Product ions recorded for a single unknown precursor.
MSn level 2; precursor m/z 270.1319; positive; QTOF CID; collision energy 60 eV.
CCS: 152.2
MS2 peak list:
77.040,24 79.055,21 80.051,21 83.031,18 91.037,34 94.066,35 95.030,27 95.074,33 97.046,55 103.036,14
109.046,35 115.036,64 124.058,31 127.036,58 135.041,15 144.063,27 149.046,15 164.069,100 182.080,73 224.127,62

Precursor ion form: [M+H]+. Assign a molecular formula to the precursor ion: C11H19F3NO3+. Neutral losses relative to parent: C4H8O2 (C4H8O2) to 182.080. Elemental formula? C11H18F3NO3. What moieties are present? amide; alcohol; trifluoromethyl. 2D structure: CC(C)(O)C(=O)N1CCCC(O)(C(F)(F)F)CC1. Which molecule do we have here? 2-hydroxy-1-[4-hydroxy-4-(trifluoromethyl)azepan-1-yl]-2-methylpropan-1-one.
